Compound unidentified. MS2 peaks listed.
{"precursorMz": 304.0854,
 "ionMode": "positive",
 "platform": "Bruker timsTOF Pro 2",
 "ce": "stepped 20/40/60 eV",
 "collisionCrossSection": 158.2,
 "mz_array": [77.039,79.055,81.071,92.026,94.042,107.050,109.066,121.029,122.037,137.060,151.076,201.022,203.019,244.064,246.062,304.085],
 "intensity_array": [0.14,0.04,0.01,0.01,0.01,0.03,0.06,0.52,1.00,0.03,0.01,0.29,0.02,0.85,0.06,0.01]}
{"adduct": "[M+H]+", "neutral_mass": "303.0777", "precursor_ion": "C12H18NO6S+", "fragments": "244.064 C10H14NO4S+; 201.022 C8H9O4S+; 122.037 C7H6O2+; 121.029 C7H5O2+; 109.066 C7H9O+; 107.050 C7H7O+; 79.055 C6H7+; 77.039 C6H5+", "neutral_losses": "C2H4O2 (acetic acid) to 244.064", "diagnostic_ions": "77.039 = phenyl", "formula": "C12H17NO6S", "rdbe": "5", "groups": "carboxylic acid; methoxy; sulfonamide; benzene ring", "smiles": "COc1cccc(S(=O)(=O)N(C)CCC(=O)O)c1OC"}
